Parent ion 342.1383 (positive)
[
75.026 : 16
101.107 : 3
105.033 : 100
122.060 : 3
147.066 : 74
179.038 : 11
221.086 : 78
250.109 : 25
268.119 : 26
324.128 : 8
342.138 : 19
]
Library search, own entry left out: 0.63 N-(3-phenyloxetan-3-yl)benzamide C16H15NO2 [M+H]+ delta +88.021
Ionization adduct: [M+H]+
What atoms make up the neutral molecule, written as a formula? C17H19N5OS
Diagnostic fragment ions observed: 105.033 = benzoyl
Which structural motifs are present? amide; thioether; benzene ring
Proposed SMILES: CC(C)Sc1ccc2nnc(CCNC(=O)c3ccccc3)n2n1
Instrument: Orbitrap ID-X
Energy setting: 30% (normalized)
